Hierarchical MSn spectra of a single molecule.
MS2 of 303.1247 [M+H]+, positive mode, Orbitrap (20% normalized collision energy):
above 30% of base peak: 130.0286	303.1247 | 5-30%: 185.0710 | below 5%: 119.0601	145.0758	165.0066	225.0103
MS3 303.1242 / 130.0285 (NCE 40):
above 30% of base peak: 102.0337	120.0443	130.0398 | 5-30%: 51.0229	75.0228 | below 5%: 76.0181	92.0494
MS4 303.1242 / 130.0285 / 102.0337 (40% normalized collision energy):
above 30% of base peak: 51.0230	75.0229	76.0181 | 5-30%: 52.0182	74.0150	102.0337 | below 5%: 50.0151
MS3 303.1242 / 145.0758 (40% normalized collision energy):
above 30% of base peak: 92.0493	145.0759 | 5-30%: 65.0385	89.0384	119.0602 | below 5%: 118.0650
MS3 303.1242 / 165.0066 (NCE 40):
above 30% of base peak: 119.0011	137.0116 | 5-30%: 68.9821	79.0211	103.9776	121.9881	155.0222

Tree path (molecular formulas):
C18H15N4O+, minus C10H11N3 gives C8H4NO+, minus CO gives C7H4N+
C18H15N4O+, minus C9H6N2O gives C9H9N2+
Anyone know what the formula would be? C18H14N4O
Which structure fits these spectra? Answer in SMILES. c12ccccc1n(C1CN(C(=O)c3cccc(C#N)c3)C1)cn2
